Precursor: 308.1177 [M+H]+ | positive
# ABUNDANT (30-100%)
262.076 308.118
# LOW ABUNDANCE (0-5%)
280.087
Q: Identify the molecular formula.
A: C13H17N5O2S
Q: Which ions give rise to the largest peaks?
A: 262.076 C11H12N5OS+
Q: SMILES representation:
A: CCOC(=O)c1cnc(SC)nc1Nc1cc(C)nn1C
Q: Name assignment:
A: ethyl 4-[(1,3-dimethyl-1H-pyrazol-5-yl)amino]-2-(methylsulfanyl)-5-pyrimidinecarboxylate
Q: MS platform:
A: Orbitrap ID-X
Q: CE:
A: 20% (normalized)
